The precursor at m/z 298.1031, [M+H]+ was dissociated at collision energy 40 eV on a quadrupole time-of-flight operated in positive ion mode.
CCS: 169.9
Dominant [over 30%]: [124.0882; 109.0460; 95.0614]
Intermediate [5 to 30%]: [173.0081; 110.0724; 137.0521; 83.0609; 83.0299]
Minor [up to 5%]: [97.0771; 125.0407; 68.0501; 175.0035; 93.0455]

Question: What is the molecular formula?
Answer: C13H16FN3O2S
Question: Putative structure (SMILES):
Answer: Cc1ccc(F)c(S(=O)(=O)N(C)Cc2cnn(C)c2)c1
Question: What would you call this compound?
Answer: 2-fluoro-N,5-dimethyl-N-[(1-methyl-1H-pyrazol-4-yl)methyl]benzene-1-sulfonamide
